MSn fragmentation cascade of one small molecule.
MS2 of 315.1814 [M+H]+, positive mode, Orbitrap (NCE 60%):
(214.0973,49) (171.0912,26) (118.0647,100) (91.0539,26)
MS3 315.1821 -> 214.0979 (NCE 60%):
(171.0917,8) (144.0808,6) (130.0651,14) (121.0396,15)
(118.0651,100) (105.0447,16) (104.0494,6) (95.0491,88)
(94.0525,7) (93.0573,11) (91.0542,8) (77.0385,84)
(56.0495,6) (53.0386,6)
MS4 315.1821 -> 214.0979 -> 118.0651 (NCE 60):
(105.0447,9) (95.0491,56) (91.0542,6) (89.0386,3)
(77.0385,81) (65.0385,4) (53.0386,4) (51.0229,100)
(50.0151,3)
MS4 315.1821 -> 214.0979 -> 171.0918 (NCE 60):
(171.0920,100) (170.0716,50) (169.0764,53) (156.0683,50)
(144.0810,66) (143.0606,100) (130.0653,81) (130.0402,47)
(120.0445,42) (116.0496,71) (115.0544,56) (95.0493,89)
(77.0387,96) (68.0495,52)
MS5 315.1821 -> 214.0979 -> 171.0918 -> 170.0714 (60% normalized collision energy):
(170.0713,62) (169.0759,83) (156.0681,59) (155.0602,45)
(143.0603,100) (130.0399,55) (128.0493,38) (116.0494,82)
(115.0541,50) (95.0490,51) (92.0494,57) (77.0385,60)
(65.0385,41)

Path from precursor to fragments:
C17H23N4O2+ -(C5H11NO)-> C12H12N3O+ -(CHNO)-> C11H11N2+
Q: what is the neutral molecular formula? C17H22N4O2. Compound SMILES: Cc1nn(-c2ccccc2)c(C)c1NC(=O)NCC1CCCO1.
